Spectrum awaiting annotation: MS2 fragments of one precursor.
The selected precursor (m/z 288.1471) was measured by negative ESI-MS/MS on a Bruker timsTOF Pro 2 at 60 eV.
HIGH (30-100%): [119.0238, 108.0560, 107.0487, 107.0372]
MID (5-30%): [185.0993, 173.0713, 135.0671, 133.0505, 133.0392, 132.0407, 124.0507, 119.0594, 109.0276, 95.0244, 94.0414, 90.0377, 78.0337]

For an [M-H]- ion, the uncharged species has mass 288.1471 + 1.0073 = 289.1544 Da.
A 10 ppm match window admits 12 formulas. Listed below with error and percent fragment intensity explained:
C14H19N5O2 +1.7 ppm, 95%
C11H20FN5O3 -2.2 ppm, 82%
C12H24N3O3P -4.0 ppm, 81%
C13H23NO6 +6.4 ppm, 72%
C11H23N5O2S -9.9 ppm, 79%
Best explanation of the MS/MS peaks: C14H19N5O2 (+1.7 ppm, RDBE 8).
Key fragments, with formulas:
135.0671 C6H7N4-, loss of C8H11NO2
133.0392 C7H5N2O-, loss of C7H13N3O
119.0238 C6H3N2O-, loss of C8H15N3O
108.0560 C5H6N3-, loss of C9H12N2O2
107.0487 C7H7O-, loss of C7H11N5O
107.0372 C4H3N4-, loss of C10H15NO2
78.0337 C5H4N-, loss of C9H14N4O2
Fragmentation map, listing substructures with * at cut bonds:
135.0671 *C1CN(*)CC1c1c[nH]nn1
133.0392 *N(*)Cc1cncc(OC)c1
78.0337 *c1cncc(*)c1
The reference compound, COc1cncc(CN2CC(OC)C(c3c[nH]nn3)C2)c1, has the formula C14H19N5O2.
